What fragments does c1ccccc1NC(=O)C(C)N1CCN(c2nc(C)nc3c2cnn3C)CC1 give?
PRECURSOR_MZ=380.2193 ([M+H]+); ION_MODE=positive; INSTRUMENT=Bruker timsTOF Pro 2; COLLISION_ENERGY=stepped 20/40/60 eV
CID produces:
                #          m/z (Th) RelativeIntensity               ion
-----------------------------------------------------------------------
                1           96.0811                 4           C6H10N+
                2          147.0669                23           C7H7N4+
                3          149.0823                 5           C7H9N4+
                4          163.0974                 5
                5          164.0944                 5          C7H10N5+
                6          176.0937                 7          C8H10N5+
                7          190.1092               100          C9H12N5+
                8          216.1249                72         C11H14N5+
                9          233.1508                 8         C11H17N6+
               10          259.1667                22         C13H19N6+
               11          380.2202                93        C20H26N7O+
Collision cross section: 196.1
